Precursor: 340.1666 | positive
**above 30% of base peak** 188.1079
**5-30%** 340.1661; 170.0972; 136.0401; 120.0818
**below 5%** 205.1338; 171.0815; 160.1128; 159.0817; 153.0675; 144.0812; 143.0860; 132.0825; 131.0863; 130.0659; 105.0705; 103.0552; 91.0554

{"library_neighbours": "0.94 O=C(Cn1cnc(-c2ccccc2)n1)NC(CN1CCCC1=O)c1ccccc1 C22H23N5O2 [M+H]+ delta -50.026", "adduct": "[M+H]+", "formula": "C19H21N3O3", "precursor_ion": "C19H22N3O3+", "fragments": "188.1079 C12H14NO+, 136.0401 C7H6NO2+, 120.0818 C8H10N+", "groups": "amide; lactam; benzene ring; pyridine", "smiles": "N1(CC(NC(=O)c2ccc(C)[nH]c2=O)c2ccccc2)CCCC1=O", "instrument": "Bruker timsTOF Pro 2", "collision_energy": "stepped 20/40/60 eV", "ccs": "180.4"}
